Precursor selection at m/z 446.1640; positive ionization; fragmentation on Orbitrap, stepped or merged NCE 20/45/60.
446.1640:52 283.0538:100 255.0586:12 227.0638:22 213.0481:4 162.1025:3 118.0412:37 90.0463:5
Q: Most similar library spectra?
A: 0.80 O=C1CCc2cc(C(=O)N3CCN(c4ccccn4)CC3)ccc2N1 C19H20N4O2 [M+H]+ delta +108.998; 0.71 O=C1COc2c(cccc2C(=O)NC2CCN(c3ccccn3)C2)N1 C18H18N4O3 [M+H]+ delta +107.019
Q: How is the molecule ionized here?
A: [M+H]+
Q: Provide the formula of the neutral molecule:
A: C24H23N5O2S
Q: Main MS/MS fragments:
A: 283.0538 C15H11N2O2S+, 227.0638 C13H11N2S+, 118.0412 C8H6O+
Q: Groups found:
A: amide, lactam, thioether, benzene ring, pyridine, piperazine
Q: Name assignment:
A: 1-({4-[4-(PYRIDIN-2-YL)PIPERAZINE-1-CARBONYL]PHENYL}METHYL)-1H,2H,3H-PYRIDO[2,3-B][1,4]THIAZIN-2-ONE
Q: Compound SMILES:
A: C1CN(c2ccccn2)CCN1C(=O)c1ccc(CN2C(=O)CSc3ncccc32)cc1
